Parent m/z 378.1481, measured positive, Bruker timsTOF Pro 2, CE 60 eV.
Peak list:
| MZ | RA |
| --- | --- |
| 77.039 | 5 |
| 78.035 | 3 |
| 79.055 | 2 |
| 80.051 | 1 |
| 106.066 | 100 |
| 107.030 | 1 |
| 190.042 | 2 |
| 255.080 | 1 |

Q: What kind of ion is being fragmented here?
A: [M+H]+
Q: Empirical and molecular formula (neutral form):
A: C19H16FN7O
Q: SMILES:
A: O=C(Nc1ccn(CCc2ccncc2)n1)c1cnn(-c2ccc(F)cc2)n1
